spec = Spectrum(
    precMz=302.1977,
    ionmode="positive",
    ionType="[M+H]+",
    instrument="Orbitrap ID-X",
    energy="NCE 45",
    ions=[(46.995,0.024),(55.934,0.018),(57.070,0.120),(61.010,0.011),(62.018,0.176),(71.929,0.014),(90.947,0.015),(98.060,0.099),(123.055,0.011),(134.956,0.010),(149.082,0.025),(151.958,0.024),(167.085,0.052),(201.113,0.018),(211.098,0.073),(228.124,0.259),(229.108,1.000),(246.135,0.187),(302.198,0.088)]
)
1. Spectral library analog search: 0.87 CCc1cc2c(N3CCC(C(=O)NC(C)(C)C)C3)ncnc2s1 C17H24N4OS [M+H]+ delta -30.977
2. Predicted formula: C16H23N5O
3. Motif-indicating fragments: 57.070 = butyl cation
4. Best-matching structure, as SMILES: C1(C(=O)NC(C)(C)C)CCN(c2nc3cccnc3n2C)C1
5. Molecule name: N-tert-butyl-1-{3-methyl-3H-imidazo[4,5-b]pyridin-2-yl}pyrrolidine-3-carboxamide
